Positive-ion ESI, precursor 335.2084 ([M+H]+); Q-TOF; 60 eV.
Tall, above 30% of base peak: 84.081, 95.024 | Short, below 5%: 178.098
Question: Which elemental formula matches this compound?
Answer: C17H26N4O3
Question: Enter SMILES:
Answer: CC(C)n1nccc1C(=O)N1CCCCC1C(=O)N1CCOCC1
